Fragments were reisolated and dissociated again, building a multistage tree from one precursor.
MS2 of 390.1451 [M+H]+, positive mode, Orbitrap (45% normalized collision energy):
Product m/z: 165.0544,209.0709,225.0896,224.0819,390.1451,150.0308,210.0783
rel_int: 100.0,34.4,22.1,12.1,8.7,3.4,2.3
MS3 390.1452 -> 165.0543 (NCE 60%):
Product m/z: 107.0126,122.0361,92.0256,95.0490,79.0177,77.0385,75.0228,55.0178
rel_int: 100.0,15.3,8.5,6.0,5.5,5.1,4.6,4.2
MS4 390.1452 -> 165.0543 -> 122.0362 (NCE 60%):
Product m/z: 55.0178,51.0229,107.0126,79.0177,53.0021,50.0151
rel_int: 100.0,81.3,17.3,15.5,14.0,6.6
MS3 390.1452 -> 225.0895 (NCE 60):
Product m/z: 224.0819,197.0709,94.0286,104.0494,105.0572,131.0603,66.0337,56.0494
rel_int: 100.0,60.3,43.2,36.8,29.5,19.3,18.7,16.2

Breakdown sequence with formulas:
C22H20N3O4+ -(C13H11N3O)-> C9H9O3+ -(C2H3O)-> C7H6O2+
C22H20N3O4+ -(C9H9O3)-> C13H11N3O+
formula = C22H19N3O4
smiles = COc1cccc(OC)c1C(=O)NCc1ccc(-c2nc3ncccc3o2)cc1
